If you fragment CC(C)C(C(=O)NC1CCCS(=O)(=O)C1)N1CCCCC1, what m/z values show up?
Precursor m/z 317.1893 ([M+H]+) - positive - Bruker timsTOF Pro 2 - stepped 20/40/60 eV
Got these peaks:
(84.0811 0.08),(110.0972 0.08),(119.0613 0.02),(125.1209 0.05),(140.1443 1.00),(317.1897 0.52)
Ion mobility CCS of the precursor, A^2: 174.8
